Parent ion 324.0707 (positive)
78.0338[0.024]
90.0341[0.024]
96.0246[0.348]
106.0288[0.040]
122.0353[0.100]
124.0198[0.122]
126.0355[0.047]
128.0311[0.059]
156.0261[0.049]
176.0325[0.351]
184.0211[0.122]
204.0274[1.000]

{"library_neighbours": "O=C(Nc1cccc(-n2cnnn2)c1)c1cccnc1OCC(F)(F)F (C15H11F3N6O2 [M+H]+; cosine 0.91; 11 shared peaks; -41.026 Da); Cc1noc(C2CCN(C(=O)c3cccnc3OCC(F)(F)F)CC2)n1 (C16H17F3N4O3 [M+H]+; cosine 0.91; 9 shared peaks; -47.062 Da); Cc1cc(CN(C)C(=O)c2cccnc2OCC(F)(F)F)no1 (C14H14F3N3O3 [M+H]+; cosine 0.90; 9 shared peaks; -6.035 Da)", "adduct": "[M+H]+", "neutral_mass": "323.0630", "candidate_formulas": "C13H8F3N5O2 (+1.3 ppm), C10H21Cl2FNO3P (+4.4 ppm), C8H17ClF2N3O4P (+6.5 ppm), C8H15F2NO10 (-9.2 ppm); 76 CHNOPSFCl formulas within 10 ppm", "formula": "C13H8F3N5O2", "precursor_ion": "C13H9F3N5O2+", "name": "2-{5-[2-(2,2,2-trifluoroethoxy)pyridin-3-yl]-1,2,4-oxadiazol-3-yl}pyrazine", "smiles": "FC(F)(F)COc1ncccc1-c1nc(-c2cnccn2)no1", "instrument": "Bruker timsTOF Pro 2", "collision_energy": "40 eV", "ccs": "159.1"}
